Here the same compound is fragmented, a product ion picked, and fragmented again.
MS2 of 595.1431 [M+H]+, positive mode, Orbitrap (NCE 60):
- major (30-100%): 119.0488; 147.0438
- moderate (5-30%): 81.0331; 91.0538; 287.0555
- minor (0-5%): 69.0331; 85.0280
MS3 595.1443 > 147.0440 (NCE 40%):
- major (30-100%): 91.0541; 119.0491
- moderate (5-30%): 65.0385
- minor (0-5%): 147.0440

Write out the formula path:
C30H27O13+ -(C21H20O11)-> C9H7O2+
Formula: C30H26O13
Smiles: O=C(C=Cc1ccc(O)cc1)OCC1OC(Oc2c(-c3ccc(O)cc3)oc3cc(O)cc(O)c3c2=O)C(O)C(O)C1O
Name: Tiliroside
Reported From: Quercus ilex, Phlomoides spectabilis, Pteridium aquilinum, Platanus orientalis and others
